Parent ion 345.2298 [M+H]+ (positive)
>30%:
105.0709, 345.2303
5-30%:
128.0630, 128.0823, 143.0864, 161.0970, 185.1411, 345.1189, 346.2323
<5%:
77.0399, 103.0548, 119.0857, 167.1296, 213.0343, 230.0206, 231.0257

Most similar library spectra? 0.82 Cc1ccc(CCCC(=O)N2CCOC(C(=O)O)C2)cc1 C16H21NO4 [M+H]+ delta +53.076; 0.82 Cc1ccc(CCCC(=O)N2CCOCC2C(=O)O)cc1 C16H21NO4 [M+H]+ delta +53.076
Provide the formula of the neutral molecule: C19H28N4O2
Which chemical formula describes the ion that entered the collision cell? C19H29N4O2+
MS2 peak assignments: 185.1411 C8H17N4O+; 161.0970 C11H13O+; 143.0864 C11H11+; 128.0823 C5H10N3O+; 105.0709 C8H9+
Loss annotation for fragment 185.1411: C11H12O
What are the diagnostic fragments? 77.0399 = phenyl
Which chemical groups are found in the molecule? amide, tertiary amine, benzene ring
Suggested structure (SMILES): Cc1ccc(CCCC(=O)NC(C)(C)c2noc(CN(C)C)n2)cc1
Exam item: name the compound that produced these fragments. N-(2-{5-[(dimethylamino)methyl]-1,2,4-oxadiazol-3-yl}propan-2-yl)-4-(4-methylphenyl)butanamide
Instrument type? Bruker timsTOF Pro 2
Energy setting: 20/40/60 eV combined
